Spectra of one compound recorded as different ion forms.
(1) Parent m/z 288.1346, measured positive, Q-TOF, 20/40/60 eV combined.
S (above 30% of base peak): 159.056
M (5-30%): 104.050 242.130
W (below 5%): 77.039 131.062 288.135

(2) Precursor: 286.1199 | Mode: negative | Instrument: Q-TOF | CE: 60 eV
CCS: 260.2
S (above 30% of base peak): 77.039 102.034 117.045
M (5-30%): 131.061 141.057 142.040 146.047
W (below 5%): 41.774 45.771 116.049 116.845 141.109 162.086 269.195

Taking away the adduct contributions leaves 287.1273 from 288.1346 as [M+H]+; 287.1272 from 286.1199 as [M-H]-.
So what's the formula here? C15H17N3O3. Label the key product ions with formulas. from the [M-H]- precursor, 141.057 C7H9O3-; 131.061 C8H7N2-; 117.045 C7H5N2-; 102.034 C7H4N-; 77.039 C6H5-. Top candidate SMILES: Cn1nc(C(=O)NC(CC2CC2)C(=O)O)c2ccccc21.
